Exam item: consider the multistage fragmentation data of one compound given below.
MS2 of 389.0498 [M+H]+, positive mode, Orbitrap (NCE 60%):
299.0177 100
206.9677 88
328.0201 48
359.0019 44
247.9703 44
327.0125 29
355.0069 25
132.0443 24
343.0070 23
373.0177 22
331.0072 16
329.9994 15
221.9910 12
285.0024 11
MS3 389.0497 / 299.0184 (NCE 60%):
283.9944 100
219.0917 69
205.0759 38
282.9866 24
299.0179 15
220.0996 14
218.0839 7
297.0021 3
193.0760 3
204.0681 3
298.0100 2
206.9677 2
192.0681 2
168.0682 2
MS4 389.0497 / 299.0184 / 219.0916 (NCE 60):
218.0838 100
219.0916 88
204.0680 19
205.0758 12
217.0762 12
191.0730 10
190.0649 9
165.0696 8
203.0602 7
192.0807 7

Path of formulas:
C18H18BrN2O3+, minus C3H6O3 gives C15H12BrN2+
formula	C18H17BrN2O3
smiles	N(c1cc(OC)c(OC)c(OC)c1)c1ccnc2ccc(Br)cc12
name	SGC-GAK-1
